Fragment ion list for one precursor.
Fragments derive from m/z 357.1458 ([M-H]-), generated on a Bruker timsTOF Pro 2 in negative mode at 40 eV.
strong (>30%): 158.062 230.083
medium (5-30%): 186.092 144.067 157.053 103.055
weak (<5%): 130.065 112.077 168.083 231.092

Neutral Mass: 358.1529
Precursor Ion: C19H21N2O5-
Fragments: 186.092 C12H12NO-; 158.062 C10H8NO-; 157.053 C10H7NO-; 144.067 C6H10NO3-; 130.065 C9H8N-
Formula: C19H22N2O5
Rdbe: 10
Groups: carboxylic acid; amide; benzene ring; morpholine
Smiles: O=C(O)CC1CN(C(=O)CCCc2ncc(-c3ccccc3)o2)CCO1
